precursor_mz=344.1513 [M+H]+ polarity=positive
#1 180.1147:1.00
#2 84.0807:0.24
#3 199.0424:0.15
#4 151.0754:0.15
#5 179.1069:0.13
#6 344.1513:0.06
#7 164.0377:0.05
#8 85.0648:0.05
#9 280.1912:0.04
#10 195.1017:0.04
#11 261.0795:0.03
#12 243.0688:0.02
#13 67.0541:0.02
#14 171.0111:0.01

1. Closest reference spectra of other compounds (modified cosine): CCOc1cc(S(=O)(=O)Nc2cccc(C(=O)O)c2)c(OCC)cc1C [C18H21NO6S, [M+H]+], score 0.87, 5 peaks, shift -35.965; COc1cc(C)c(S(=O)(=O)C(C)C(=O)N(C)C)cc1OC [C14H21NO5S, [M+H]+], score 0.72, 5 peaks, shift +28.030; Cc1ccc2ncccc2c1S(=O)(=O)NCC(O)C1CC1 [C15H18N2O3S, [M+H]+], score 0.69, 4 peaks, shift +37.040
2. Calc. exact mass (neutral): 343.1453
3. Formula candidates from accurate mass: C17H26FNOS2 (+0.1 ppm), C17H18FN5O2 (-1.3 ppm), C16H25NO5S (-3.8 ppm); 26 CHNOPSFCl formulas within 5 ppm
4. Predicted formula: C16H25NO5S
5. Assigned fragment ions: 199.0424 C9H11O3S+; 180.1147 C11H16O2+; 84.0807 C5H10N+
6. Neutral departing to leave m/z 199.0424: C7H15NO2
7. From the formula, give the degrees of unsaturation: 5
8. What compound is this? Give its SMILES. c1c(OCC)c(C)cc(OCC)c1S(=O)(=O)NCC1CCCO1
9. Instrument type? Orbitrap ID-X
10. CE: 20% (normalized)
